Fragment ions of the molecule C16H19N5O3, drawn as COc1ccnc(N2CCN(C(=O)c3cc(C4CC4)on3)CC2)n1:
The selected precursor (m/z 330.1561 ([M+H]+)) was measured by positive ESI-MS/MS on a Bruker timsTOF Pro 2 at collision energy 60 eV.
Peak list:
+++ (over 30%): 109.0402 [C5H5N2O+] 126.0667 [C5H8N3O+] 136.0398 [C7H6NO2+] 152.0825 [C7H10N3O+]. ++ (5 to 30%): 83.0608 [C4H7N2+] 93.0453 [C5H5N2+] 95.0612 [C5H7N2+] 96.0451 [C5H6NO+] 135.0558 [C7H7N2O+] 136.0527 138.0667 [C6H8N3O+] 150.0668 [C7H8N3O+] 151.0618 164.0824 [C8H10N3O+] 178.0986 [C9H12N3O+] 179.0935 [C8H11N4O+].
CCS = 174.9
